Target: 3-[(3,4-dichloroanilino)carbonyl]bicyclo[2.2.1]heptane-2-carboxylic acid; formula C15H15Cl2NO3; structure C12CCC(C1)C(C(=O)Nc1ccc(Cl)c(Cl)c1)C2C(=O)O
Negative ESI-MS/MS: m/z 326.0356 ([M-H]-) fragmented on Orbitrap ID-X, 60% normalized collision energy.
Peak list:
strong (>30%): 159.9717
medium (5-30%): 123.9952 124.0159 165.0548
weak (<5%): 282.0447
